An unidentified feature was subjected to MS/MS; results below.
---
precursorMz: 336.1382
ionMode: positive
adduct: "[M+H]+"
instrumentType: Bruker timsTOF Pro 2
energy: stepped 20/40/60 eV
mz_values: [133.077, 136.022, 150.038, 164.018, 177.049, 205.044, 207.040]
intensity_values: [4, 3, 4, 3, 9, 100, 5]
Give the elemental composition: C16H21N3O3S
Suggested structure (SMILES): Cc1cc(C(=O)NCCC(=O)OC(C)C)c(C)n1-c1nccs1
